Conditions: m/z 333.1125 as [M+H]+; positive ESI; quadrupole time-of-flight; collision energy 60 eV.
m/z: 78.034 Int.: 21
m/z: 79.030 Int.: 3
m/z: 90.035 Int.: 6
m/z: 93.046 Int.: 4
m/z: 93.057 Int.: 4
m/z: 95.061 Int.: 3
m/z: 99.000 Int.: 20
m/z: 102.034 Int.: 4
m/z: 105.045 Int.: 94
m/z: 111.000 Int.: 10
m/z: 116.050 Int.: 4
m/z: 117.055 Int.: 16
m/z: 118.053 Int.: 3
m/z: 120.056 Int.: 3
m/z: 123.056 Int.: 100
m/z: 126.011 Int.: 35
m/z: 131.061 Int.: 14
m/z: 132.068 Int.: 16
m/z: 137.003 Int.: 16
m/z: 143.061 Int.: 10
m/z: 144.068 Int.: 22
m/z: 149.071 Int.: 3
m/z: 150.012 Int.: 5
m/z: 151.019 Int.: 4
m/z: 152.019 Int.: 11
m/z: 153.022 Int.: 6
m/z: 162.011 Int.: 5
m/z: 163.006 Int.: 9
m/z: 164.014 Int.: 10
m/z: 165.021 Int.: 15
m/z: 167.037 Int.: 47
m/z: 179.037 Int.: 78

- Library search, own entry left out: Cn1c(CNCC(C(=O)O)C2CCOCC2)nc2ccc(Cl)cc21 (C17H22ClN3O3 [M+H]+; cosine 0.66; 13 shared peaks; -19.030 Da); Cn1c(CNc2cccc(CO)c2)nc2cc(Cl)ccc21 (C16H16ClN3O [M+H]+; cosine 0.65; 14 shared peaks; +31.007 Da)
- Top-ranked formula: C16H17ClN4O2
- Determine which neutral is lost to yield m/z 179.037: C7H10N2O2
- What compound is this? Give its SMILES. Cn1c(CNc2ccc(OCCO)nc2)nc2cc(Cl)ccc21
- Name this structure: 2-[(5-{[(5-chloro-1-methyl-1H-1,3-benzodiazol-2-yl)methyl]amino}pyridin-2-yl)oxy]ethan-1-ol
